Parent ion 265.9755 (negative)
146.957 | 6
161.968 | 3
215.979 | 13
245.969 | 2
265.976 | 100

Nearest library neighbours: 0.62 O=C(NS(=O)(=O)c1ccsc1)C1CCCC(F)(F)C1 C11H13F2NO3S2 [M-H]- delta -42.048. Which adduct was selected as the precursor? [M-H]-. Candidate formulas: C8H3Cl2N7 (+0.3 ppm), C8H7F2NO3S2 (-2.9 ppm), C6HF4N5OS (-3.8 ppm), C6H7ClFN5S2 (+4.6 ppm), C10H2FNO7 (+4.7 ppm); 16 CHNOPSFCl formulas within 5 ppm. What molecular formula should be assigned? C8H7F2NO3S2. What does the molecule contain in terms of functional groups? amide; sulfonamide; thiophene. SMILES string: O=C(NS(=O)(=O)c1cccs1)C1CC1(F)F. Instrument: Orbitrap ID-X. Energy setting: 20% (normalized).
